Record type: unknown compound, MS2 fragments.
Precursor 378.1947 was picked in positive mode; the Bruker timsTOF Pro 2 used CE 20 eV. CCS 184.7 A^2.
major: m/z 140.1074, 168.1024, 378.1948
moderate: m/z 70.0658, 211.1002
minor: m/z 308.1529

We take [M+H]+, so the intact neutral weighs 378.1947 - 1.0073 = 377.1874 Da.
Formula: C20H28ClN3O2, +1.1 ppm, RDBE 8 (one of 59 candidates at 10 ppm).
Fragment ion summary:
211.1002 C11H16ClN2+, loss of C9H13NO2
168.1024 C9H14NO2+, loss of C11H15ClN2
140.1074 C8H14NO+, loss of C12H15ClN2O
70.0658 C4H8N+, loss of C16H21ClN2O2; pyrrolinium (proline/pyrrolidine immonium)
Substructure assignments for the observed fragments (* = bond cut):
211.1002 *N1CCN(Cc2ccccc2Cl)CC1
168.1024 *C(=O)C1CCCN1C(=O)C(C)C
140.1074 *C1CCCN1C(=O)C(C)C
70.0658 *C1CCCN1*
Final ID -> CC(C)C(=O)N1CCCC1C(=O)N1CCN(Cc2ccccc2Cl)CC1 | C20H28ClN3O2
